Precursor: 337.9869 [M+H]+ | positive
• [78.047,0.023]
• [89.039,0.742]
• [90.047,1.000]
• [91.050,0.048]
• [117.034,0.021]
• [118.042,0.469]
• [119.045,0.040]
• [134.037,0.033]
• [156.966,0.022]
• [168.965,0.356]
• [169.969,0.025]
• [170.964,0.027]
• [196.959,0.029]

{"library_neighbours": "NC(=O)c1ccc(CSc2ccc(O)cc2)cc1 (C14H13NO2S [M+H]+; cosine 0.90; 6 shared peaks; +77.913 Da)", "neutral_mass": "336.9784", "formula": "C11H13BrFNO3S", "precursor_ion": "C11H14BrFNO3S+", "fragments": "168.965 C7H6Br+; 118.042 C8H6O+", "groups": "sulfonamide, benzene ring, aryl bromide", "smiles": "O=S(=O)(NCCCF)c1cc(Br)cc2c1OCC2", "instrument": "Bruker timsTOF Pro 2", "collision_energy": "60 eV"}
